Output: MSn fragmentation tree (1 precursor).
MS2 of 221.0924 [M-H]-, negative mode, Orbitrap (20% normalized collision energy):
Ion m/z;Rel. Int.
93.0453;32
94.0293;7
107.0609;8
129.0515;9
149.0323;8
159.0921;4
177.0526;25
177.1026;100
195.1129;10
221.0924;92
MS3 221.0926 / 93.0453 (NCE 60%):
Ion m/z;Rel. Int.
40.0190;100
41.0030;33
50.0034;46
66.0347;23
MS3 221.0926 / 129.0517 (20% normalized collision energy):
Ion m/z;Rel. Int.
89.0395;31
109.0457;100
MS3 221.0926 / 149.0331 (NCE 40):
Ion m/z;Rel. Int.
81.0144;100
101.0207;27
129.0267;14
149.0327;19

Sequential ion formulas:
C11H13N2O3-, minus C6H8O3 gives C5H5N2-
{"formula": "C11H14N2O3", "smiles": "O=C(O)c1ccnc(N2CCCC2CO)c1"}
